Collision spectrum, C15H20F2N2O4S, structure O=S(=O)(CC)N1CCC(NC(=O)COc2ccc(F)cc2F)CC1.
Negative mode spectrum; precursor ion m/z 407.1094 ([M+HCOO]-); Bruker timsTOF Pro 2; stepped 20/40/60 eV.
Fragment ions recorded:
MZ, Relative intensity
93.001, 7
110.041, 5
129.016, 29
136.057, 3
138.036, 3
164.088, 13
166.031, 10
193.114, 9
221.109, 13
313.103, 100
341.098, 49
361.103, 20
